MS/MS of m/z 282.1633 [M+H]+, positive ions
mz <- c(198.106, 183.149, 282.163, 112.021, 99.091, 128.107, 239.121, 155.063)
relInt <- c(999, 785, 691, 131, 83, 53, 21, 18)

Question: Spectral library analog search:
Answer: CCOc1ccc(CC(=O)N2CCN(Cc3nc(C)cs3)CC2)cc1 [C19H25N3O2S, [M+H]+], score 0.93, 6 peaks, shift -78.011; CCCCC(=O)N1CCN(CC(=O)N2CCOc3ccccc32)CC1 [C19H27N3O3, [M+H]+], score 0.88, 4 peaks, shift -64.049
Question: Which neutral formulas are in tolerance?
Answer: C14H23N3OS (-0.6 ppm), C12H25FNO3P (+1.5 ppm), C11H21F2N3O3 (+3.3 ppm), C11H24FN3O2S (-4.6 ppm); 7 CHNOPSFCl formulas within 5 ppm
Question: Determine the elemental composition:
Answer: C14H23N3OS
Question: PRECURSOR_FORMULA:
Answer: C14H24N3OS+
Question: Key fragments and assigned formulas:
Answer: 198.106 C9H16N3S+, 183.149 C10H19N2O+, 128.107 C7H14NO+, 112.021 C5H6NS+, 99.091 C5H11N2+
Question: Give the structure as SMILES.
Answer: CCCCC(=O)N1CCN(Cc2nc(C)cs2)CC1
Question: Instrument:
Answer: Orbitrap ID-X
Question: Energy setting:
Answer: NCE 20%
